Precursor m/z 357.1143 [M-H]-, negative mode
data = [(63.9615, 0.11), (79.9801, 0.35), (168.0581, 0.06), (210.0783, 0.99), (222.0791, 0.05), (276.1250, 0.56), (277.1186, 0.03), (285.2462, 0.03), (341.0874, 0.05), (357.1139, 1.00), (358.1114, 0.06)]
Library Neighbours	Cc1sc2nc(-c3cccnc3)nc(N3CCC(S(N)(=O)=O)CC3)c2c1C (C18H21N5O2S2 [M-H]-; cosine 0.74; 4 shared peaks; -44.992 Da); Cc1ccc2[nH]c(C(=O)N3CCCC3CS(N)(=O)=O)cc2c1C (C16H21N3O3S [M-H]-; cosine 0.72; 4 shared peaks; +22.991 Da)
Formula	C16H18N6O2S
Smiles	NS(=O)(=O)C1CCN(c2cc(-c3ccccc3)nc3ncnn23)CC1
Name	1-{5-phenyl-[1,2,4]triazolo[1,5-a]pyrimidin-7-yl}piperidine-4-sulfonamide
Instrument	Bruker timsTOF Pro 2
Collision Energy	stepped 20/40/60 eV
Ccs	193.8
